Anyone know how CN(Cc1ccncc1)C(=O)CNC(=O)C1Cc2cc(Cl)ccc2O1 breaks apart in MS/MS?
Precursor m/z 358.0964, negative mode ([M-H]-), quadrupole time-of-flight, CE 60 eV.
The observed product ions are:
# m/z|I|assignment
78.0356|37|C5H4N-
92.0498|18|C6H6N-
117.0344|15|C8H5O-
128.0521|5|C9H6N-
150.9931|8|
153.0115|100|C8H6ClO-
156.0427|4|
178.0020|10|
178.0073|15|C9H5ClNO-
181.0034|8|
194.0383|5|C10H9ClNO-
Ion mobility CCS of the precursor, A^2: 185.1
